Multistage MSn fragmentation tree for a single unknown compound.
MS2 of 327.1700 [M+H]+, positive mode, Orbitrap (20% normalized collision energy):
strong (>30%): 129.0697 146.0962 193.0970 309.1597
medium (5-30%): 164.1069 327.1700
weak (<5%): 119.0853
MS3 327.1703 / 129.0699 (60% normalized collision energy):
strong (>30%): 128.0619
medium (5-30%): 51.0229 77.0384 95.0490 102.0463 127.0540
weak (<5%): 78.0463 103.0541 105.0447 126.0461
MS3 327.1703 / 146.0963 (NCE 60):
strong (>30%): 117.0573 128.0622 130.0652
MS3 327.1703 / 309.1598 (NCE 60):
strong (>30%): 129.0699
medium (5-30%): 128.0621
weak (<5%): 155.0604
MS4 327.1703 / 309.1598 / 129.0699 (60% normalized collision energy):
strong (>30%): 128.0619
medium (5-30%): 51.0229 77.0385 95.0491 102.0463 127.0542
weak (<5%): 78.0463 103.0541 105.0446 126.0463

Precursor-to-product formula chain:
C19H23N2O3+, minus C9H14N2O3 gives C10H9+
C19H23N2O3+, minus C9H11NO3 gives C10H12N+
C19H23N2O3+, minus H2O gives C19H21N2O2+, minus C9H12N2O2 gives C10H9+
1. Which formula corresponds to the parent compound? C19H22N2O3
2. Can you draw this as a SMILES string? CCOc1ccc(NC(=O)NCC2(O)Cc3ccccc3C2)cc1
